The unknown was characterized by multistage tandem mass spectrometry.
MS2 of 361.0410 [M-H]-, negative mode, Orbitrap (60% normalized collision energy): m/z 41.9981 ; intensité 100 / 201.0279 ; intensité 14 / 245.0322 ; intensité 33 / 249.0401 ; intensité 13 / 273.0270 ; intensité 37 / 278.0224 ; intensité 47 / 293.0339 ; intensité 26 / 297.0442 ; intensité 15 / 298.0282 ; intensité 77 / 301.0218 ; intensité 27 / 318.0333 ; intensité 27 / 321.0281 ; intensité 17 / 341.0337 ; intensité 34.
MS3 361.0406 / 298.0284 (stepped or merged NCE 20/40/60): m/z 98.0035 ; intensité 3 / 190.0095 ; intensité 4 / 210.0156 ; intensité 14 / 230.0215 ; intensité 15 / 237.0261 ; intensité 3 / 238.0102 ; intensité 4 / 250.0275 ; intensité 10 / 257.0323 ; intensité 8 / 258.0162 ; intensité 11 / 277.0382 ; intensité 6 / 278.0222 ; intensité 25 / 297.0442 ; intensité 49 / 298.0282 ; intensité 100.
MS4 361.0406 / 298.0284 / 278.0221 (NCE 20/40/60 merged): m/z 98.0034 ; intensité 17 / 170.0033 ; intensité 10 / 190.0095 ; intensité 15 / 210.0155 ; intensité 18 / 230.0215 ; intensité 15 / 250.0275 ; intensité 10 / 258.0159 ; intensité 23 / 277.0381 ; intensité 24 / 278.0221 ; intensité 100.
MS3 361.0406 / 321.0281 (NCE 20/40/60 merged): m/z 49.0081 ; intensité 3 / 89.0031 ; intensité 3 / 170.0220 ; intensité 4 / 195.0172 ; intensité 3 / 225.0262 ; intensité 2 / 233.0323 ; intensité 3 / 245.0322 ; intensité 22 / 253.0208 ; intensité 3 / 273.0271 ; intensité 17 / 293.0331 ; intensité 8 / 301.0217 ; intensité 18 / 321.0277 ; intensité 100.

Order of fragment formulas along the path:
C15H7F6N2O2-, minus F2H2 gives C15H5F4N2O2-
Question: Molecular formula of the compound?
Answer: C15H8F6N2O2
Question: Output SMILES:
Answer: O=c1[nH]c2cc(C(F)(F)F)ccc2n1-c1cc(C(F)(F)F)ccc1O
